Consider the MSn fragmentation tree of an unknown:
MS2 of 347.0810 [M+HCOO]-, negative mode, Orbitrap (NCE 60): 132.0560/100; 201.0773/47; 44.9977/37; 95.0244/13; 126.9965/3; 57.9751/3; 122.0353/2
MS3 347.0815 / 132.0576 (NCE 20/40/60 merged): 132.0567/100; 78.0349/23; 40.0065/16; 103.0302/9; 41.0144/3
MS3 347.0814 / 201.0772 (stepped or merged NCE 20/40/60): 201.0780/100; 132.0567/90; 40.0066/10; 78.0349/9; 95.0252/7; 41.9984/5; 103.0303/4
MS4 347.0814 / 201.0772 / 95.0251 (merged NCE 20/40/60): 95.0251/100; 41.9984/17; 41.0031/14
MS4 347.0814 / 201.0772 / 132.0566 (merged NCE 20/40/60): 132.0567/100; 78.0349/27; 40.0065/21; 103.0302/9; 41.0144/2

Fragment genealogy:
C15H15N4O4S-, minus C8H9NO4S gives C7H6N3-
FORMULA: C14H14N4O2S
SMILES: c1ncccc1CNC(=O)CC1CSc2nccc(=O)n21
